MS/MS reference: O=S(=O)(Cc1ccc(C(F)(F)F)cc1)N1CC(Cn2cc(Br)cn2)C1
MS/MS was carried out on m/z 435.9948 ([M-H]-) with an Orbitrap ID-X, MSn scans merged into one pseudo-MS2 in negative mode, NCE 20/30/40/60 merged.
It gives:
High:
78.9189 144.9405 159.0422 435.9943
Mid:
63.9618 166.0473 186.0531 211.9828 223.0035 291.9392
Low:
64.9696 77.9648
